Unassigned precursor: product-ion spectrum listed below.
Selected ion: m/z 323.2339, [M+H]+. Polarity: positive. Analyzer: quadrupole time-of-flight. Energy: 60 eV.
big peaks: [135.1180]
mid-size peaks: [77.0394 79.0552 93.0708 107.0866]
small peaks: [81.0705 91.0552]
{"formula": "C18H30N2O3", "smiles": "O=C(N1CCN(CC(O)CO)CC1)C12CC3CC(CC(C3)C1)C2", "name": "(2S)-3-[4-(adamantane-1-carbonyl)piperazin-1-yl]propane-1,2-diol"}
